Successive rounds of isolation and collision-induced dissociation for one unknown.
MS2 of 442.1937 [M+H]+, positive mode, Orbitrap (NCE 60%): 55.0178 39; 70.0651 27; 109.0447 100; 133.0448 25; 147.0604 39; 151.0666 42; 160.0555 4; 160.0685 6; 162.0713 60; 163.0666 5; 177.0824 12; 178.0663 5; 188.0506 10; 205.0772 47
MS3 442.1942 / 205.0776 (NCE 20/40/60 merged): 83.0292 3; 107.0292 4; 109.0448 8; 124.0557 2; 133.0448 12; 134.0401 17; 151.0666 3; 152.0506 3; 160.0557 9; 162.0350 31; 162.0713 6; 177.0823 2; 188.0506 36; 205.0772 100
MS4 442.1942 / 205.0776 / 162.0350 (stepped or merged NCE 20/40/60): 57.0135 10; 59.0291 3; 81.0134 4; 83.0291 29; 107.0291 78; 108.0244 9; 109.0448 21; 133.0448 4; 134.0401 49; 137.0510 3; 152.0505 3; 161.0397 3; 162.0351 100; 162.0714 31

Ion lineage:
C24H26F2N3O3+, minus C13H16FNO2 gives C11H10FN2O+, minus C2H5N gives C9H5FNO+
Formula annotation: C24H25F2N3O3. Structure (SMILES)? Cc1cc(-c2noc(CCC(=O)N3CCCC3CC(O)c3ccc(F)cc3)n2)ccc1F.
